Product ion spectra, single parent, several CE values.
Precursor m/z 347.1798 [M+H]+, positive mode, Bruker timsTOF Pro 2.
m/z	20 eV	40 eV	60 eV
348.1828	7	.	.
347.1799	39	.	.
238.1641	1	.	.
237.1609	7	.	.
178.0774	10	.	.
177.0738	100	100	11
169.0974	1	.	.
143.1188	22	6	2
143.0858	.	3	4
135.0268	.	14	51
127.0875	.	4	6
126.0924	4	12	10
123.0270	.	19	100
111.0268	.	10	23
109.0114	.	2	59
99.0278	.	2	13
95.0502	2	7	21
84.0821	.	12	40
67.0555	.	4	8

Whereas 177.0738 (C11H13S+) is the most intense fragment under gentle conditions, 123.0270 (C7H7S+) prevails under harsh ones.
Note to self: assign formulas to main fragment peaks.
177.0738 C11H13S+; 143.1188 C7H15N2O+; 135.0268 C8H7S+; 126.0924 C7H12NO+; 123.0270 C7H7S+; 111.0268 C6H7S+; 109.0114 C6H5S+; 99.0278 C5H7S+
Which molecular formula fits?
C19H26N2O2S
Best-matching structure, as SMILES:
CC(=O)N1CCC(NC(=O)C2(Sc3ccccc3)CCCC2)CC1
